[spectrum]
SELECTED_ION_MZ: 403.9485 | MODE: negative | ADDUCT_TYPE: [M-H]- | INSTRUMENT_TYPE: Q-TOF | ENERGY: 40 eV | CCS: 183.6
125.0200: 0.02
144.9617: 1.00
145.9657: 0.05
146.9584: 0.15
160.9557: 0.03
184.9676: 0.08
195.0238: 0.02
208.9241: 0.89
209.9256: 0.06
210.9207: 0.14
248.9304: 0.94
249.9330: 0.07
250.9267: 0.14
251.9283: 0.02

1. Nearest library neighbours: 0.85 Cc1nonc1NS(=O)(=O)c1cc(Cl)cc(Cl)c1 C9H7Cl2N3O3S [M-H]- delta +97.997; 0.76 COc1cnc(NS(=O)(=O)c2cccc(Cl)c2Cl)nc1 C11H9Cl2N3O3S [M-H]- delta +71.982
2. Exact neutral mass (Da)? 404.9553
3. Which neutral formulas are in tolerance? C12HCl2F4N7O (+0.5 ppm), C14H7Cl2F2N3O3S (+1.1 ppm), C15H5ClF4NO4P (-5.7 ppm), C11H7ClF3NO8S (+6.1 ppm); 160 CHNOPSFCl formulas within 10 ppm
4. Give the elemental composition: C14H7Cl2F2N3O3S
5. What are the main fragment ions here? 208.9241 C6H3Cl2O2S-, 144.9617 C6H3Cl2-
6. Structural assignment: c1cc(F)c(F)cc1-c1nnc(NS(=O)(=O)c2cc(Cl)cc(Cl)c2)o1
